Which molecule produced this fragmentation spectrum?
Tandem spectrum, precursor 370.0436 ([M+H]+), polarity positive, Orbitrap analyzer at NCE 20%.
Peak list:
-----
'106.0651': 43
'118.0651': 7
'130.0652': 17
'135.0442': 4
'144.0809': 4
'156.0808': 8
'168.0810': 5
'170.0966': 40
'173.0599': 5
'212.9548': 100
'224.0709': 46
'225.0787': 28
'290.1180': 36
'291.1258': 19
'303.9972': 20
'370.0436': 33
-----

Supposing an [M+H]+ ion, M works out to 370.0436 - 1.0073 = 369.0363 Da.
The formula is C19H16BrNO2 (-0.3 ppm, RDBE 12).
Main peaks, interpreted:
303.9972 C14H11BrNO2+, loss of C5H6
291.1258 C19H17NO2+, loss of a bromine radical (Br)
290.1180 C19H16NO2+, loss of hydrogen bromide (BrH)
225.0787 C14H11NO2+, loss of C5H6Br
224.0709 C14H10NO2+, loss of C5H7Br
212.9548 C8H6BrO2+, loss of C11H11N
170.0966 C12H12N+, loss of C7H5BrO2
130.0652 C9H8N+, loss of C10H9BrO2
106.0651 C7H8N+, loss of C12H9BrO2
Fragment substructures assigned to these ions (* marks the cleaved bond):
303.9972 *c1ccccc1NC(*)c1cc2c(cc1Br)OCO2
291.1258 *c1cc2c(cc1C1Nc3ccccc3C3C=CCC31)OCO2
290.1180 *c1cc2c(cc1C1Nc3ccccc3C3C=CCC31)OCO2
212.9548 *C(*)c1cc2c(cc1Br)OCO2
ID: Brc1cc2c(cc1C1Nc3ccccc3C3C=CCC31)OCO2  FORMULA: C19H16BrNO2
Chemical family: Quinolines and derivatives / Hydroquinolines
